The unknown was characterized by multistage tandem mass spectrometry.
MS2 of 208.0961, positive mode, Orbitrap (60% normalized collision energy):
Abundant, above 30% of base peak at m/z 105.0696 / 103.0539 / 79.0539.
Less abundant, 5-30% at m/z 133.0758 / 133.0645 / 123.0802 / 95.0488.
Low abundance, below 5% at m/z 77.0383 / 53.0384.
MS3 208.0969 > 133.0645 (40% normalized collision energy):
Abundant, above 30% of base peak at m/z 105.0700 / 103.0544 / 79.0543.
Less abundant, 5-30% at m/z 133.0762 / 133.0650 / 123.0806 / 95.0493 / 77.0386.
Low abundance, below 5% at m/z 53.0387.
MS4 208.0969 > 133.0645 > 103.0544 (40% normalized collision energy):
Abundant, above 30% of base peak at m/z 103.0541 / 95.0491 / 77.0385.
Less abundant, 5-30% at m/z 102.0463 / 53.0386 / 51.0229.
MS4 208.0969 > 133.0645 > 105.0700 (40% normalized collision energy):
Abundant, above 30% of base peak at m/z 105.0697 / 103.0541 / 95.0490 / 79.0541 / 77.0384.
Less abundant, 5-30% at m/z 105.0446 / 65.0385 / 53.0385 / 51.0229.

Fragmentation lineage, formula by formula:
C11H14NO3+ -(C2H5NO2)-> C9H9O+ -(CH2O)-> C8H7+
C11H14NO3+ -(C2H5NO2)-> C9H9O+ -(CO)-> C8H9+
Ionized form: [M+H]+
Q: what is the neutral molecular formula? C11H13NO3
SMILES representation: Cc1ccc(C(=O)NCC(=O)O)cc1C
Name: 3,4-Dimethylhippuric acid
